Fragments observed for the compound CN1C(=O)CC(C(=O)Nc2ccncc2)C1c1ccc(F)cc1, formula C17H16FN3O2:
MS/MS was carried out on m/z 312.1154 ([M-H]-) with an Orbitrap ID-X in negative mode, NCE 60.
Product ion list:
strong (>30%): 93.0453 [C5H5N2-]
medium (5-30%): 145.0401 [C8H5N2O-] 41.9981 [CNO-] 174.0426 [C9H6N2O2-] 135.0608 [C9H8F-] 133.0453 [C9H6F-] 147.0557 [C8H7N2O-]
weak (<5%): 183.0114 184.0151 84.0449 [C4H6NO-] 118.0291 [C7H4NO-] 112.0398 [C5H6NO2-]
